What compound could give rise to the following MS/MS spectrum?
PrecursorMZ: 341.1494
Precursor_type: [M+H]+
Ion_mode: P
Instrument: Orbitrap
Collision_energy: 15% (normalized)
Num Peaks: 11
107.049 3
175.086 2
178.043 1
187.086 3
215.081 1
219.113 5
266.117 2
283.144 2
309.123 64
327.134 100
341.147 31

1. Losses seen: CH4O (methanol) to 309.123
2. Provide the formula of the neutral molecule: C19H20N2O4
3. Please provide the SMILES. COC(=O)N1CCc2ccc(NC(=O)COc3ccccc3)cc2C1
